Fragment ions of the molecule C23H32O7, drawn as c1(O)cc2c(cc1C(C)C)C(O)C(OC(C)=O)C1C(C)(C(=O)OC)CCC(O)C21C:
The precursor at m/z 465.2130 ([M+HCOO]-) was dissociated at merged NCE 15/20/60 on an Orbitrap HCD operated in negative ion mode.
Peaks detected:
strong (>30%): 215.107 [C14H15O2-] 359.184 [C21H27O5-] 419.206 [C23H31O7-]
medium (5-30%): 59.014 [C2H3O2-] 172.053 [C11H8O2-] 187.113 [C13H15O-] 253.122 [C17H17O2-] 358.177 [C21H26O5-]
